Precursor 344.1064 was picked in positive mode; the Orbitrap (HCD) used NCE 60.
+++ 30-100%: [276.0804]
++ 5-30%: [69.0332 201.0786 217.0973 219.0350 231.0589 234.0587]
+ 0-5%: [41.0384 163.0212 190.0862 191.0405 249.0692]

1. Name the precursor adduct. [M+H]+
2. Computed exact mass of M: 343.0991
3. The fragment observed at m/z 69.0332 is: C4H5O+
4. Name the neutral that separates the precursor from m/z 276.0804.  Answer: C4H4O
5. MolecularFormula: C17H17N3O3S
6. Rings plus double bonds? 11
7. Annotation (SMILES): C1(C(=O)Nc2nc(-c3ccc4c(c3)N(C)C(=O)CO4)c(C)s2)CC1
